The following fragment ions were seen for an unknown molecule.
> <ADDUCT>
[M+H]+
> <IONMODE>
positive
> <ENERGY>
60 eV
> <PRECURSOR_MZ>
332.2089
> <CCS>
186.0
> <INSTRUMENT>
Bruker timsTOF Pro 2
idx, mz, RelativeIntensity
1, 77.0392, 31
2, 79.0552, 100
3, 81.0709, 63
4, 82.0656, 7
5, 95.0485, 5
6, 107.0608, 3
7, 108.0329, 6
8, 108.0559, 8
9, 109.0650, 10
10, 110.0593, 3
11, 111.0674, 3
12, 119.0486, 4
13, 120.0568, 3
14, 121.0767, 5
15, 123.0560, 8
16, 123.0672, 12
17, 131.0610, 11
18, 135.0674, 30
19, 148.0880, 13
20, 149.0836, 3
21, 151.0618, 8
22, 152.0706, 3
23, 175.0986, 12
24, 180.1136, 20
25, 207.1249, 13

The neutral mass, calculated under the [M+H]+ assumption, is 332.2089 - 1.0073 = 331.2016 Da.
Q: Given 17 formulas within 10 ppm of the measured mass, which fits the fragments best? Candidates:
C17H25N5O2 +2.4 ppm, 100%
C12H26ClN9 +5.0 ppm, 76%
C12H23F2N9 -8.5 ppm, 85%
C15H24F3N5 +9.8 ppm, 87%
C17H25N5O2 (+2.4 ppm, RDBE 8) gives the best fit to the product ions.
Interpreting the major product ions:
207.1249 C10H15N4O+, loss of C7H11NO
180.1136 C9H14N3O+, loss of C8H12N2O
148.0880 C8H10N3+, loss of C9H16N2O2
135.0674 C6H7N4+, loss of C11H19NO2
81.0709 C6H9+, loss of C11H17N5O2
79.0552 C6H7+, loss of C11H19N5O2
77.0392 C6H5+, loss of C11H21N5O2
Substructures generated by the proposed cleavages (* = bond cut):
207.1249 *CC1CC(OC)CN1c1cc(N)ncn1
180.1136 *c1cc(N2CC(OC)CC2*)ncn1
81.0709 *C(C)=C1CCC1
79.0552 *C(C)=C1CCC1
Formula C17H25N5O2 - structure COC1CC(CNC(=O)C(C)=C2CCC2)N(c2cc(N)ncn2)C1.
